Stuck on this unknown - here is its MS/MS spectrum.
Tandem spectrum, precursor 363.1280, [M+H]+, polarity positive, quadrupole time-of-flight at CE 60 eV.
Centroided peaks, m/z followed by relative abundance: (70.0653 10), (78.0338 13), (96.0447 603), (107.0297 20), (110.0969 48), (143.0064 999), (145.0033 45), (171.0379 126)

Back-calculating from [M+H]+, 363.1280 - 1.0073 yields a neutral mass of 362.1207 Da.
Of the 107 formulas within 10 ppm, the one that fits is C19H20ClFN2O2 (+2.7 ppm, RDBE 10).
The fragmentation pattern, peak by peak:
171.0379 C9H9ClF+, loss of C10H12N2O2
110.0969 C7H12N+, loss of C12H9ClFNO2
96.0447 C5H6NO+, loss of C14H15ClFNO
Result: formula C19H20ClFN2O2, SMILES CC(C)(C(=O)N1CCC(Oc2cccnc2)C1)c1ccc(Cl)cc1F
